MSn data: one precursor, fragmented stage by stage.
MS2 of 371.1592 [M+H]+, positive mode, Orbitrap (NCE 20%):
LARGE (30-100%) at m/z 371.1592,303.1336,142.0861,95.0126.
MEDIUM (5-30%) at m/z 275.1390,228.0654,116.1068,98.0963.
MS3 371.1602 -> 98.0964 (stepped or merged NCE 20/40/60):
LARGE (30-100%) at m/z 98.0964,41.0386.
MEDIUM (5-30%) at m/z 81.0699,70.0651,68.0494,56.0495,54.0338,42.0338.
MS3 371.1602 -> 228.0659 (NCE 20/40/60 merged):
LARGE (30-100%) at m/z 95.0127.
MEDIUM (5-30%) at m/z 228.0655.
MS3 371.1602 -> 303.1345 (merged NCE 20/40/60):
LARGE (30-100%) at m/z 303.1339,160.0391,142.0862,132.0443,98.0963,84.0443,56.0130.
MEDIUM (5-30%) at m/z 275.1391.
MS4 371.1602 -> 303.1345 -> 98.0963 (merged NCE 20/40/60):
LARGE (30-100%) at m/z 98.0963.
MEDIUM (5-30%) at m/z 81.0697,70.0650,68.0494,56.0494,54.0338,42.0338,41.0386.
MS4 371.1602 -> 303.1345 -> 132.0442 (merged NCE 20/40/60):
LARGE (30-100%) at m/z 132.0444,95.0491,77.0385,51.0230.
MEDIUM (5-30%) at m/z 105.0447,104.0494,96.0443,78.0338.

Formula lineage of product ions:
C20H23N2O5+ -(C14H11NO5)-> C6H12N+
C20H23N2O5+ -(C7H13NO2)-> C13H10NO3+
C20H23N2O5+ -(C4H4O)-> C16H19N2O4+ -(C10H7NO4)-> C6H12N+
C20H23N2O5+ -(C4H4O)-> C16H19N2O4+ -(C8H13NO3)-> C8H6NO+
{"formula": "C20H22N2O5", "smiles": "CC1CN(C(=O)C2CN(C(=O)c3ccco3)c3ccccc3O2)CC(C)O1"}
